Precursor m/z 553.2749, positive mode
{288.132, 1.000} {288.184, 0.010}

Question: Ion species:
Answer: [2M+Na]+
Question: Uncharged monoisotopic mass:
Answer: 265.1426
Question: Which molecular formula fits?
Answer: C13H19N3O3
Question: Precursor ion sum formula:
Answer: C26H38N6NaO6+
Question: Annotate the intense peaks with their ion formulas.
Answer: 288.132 C13H19N3NaO3+
Question: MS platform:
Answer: Bruker timsTOF Pro 2
Question: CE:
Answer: 20 eV
Question: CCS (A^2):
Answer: 228.2
